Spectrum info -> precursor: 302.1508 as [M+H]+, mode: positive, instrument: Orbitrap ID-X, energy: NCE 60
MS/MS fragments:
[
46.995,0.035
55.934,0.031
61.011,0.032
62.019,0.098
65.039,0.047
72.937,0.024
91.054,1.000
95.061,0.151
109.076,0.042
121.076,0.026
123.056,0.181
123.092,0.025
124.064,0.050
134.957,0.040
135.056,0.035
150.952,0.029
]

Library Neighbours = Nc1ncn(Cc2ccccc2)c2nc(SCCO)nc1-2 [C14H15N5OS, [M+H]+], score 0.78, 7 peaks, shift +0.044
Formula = C16H19N3O3
Fragments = 135.056 C7H7N2O+; 124.064 C6H8N2O+; 123.056 C6H7N2O+; 109.076 C6H9N2+; 95.061 C5H7N2+; 91.054 C7H7+
Diagnostic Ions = 91.054 = benzyl/tropylium
Smiles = Cn1cc(C2CCOC2C(=O)NOCc2ccccc2)cn1
